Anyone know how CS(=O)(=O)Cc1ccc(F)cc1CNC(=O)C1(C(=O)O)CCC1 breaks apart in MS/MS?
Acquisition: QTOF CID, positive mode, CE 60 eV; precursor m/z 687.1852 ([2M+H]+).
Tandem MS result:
m (5–30 %): 240.0476 218.0978 [C13H13FNO+] 122.0607
s (> 30 %): 298.0909 [C14H17FNO3S+] 246.0920 [C14H13FNO2+]
CCS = 241.1
